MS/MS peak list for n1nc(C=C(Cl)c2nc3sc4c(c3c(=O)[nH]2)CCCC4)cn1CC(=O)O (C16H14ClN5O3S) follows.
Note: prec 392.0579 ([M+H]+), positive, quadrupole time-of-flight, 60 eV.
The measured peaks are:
Tall at m/z 216.0362, 241.0407, 242.0421, 243.0591, 255.0519, 268.0547, 277.0091, 282.0699.
